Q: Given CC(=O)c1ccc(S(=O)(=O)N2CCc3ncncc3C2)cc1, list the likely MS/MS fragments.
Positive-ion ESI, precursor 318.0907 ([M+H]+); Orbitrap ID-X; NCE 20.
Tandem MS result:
#m/z (Th)	Abund	ion
107.0602	13	C6H7N2+
318.0905	100	C15H16N3O3S+
